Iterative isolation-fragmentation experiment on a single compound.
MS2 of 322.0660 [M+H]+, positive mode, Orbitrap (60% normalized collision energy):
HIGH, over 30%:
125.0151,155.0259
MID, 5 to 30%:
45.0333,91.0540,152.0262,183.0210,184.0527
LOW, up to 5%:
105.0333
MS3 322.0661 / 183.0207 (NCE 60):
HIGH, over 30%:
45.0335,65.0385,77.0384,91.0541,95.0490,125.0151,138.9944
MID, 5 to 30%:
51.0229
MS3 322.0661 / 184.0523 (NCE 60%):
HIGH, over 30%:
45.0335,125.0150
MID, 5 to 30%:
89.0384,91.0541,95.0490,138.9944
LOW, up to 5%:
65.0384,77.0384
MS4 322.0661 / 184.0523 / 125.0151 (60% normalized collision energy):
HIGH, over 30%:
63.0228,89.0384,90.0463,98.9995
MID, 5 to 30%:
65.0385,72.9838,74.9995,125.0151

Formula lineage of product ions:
C16H17ClNO2S+, minus C7H9NS gives C9H8ClO2+
C16H17ClNO2S+, minus C7H6OS gives C9H11ClNO+, minus C2H5NO gives C7H6Cl+
formula	C16H16ClNO2S
smiles	COC(=O)C(c1ccccc1Cl)N1CCc2ccsc2C1
